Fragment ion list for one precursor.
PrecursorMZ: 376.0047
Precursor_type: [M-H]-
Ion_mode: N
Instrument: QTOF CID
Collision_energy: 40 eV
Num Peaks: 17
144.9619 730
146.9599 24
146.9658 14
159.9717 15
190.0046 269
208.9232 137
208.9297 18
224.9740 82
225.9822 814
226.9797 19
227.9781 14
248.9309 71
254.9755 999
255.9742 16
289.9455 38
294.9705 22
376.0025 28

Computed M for [M-H]-: 376.0047 + 1.0073 = 377.0120
170 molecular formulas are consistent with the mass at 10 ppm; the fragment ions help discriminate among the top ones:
C8H13F5NO6PS -0.4 ppm, 95%
C12H13Cl2N5O3S +1.0 ppm, 100%
C11H13ClN5O4PS +1.4 ppm, 100%
C12H12ClF4NO4S +2.1 ppm, 96%
Fragment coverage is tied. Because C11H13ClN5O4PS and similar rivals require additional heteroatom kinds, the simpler C12H13Cl2N5O3S is chosen (+1.0 ppm; RDBE 8).
Going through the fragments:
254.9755 C8H4ClN4O2S-, loss of C4H8ClNO
208.9232 C6H3Cl2O2S-, loss of C6H9N5O
144.9619 C6H3Cl2-, loss of C6H9N5O3S
Structural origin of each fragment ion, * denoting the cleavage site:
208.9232 *S(=O)(=O)c1cc(Cl)ccc1Cl
144.9619 *c1cc(Cl)ccc1Cl
On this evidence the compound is 2-[3-(2,5-dichlorobenzenesulfonamido)-1H-1,2,4-triazol-1-yl]-N,N-dimethylacetamide (C12H13Cl2N5O3S), SMILES CN(C)C(=O)Cn1cnc(NS(=O)(=O)c2cc(Cl)ccc2Cl)n1.
